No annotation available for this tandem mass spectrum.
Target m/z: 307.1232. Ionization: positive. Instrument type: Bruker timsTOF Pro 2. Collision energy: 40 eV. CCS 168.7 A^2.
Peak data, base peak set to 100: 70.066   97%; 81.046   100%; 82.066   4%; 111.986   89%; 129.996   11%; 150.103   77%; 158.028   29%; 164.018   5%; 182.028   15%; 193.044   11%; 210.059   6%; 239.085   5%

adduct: [M+H]+
formula: C14H18N4O2S
smiles: CCOC(=O)c1csc(C2CCCN2Cc2ncc[nH]2)n1
